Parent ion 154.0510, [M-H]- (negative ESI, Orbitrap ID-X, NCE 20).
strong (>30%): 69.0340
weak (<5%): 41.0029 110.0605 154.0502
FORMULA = C7H9NO3
FRAGMENTS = 41.0029 C2HO-
GROUPS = carboxylic acid
SMILES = C(=O)(O)Cc1c(C)noc1C
